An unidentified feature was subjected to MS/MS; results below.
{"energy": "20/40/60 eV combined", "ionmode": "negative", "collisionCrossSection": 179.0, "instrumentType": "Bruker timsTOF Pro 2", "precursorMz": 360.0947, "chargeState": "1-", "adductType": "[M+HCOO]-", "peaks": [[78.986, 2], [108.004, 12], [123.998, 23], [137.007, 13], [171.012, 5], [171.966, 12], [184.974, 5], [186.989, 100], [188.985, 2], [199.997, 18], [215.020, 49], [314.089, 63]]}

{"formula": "C14H21NO3S2", "smiles": "C(C)(C)(C)NC(=O)C(C)Sc1ccc(S(C)(=O)=O)cc1", "name": "N-tert-butyl-2-[(4-methanesulfonylphenyl)sulfanyl]propanamide"}
